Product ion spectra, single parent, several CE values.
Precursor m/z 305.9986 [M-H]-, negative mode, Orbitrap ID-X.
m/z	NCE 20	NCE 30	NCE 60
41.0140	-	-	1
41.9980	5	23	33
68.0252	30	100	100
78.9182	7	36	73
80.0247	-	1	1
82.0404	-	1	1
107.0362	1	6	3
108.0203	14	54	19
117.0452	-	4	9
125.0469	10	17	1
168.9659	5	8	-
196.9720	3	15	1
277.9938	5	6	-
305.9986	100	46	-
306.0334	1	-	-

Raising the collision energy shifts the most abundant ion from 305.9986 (C11H9BrN5O-) to 68.0252 (C2H2N3-).
{"fragments": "196.9720 C7H6BrN2-; 125.0469 C4H5N4O-; 108.0203 C4H2N3O-; 78.9182 Br-; 68.0252 C2H2N3-; 41.9980 CNO-", "formula": "C11H10BrN5O", "smiles": "c1cc(Br)cc(C=NNC(=O)Cn2cncn2)c1", "name": "N'-(3-bromobenzylidene)-2-(1H-1,2,4-triazol-1-yl)acetohydrazide"}
